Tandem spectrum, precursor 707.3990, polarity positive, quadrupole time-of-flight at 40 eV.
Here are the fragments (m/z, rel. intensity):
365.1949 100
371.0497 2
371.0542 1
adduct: [2M+Na]+
neutral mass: 342.2056
formula: C19H26N4O2
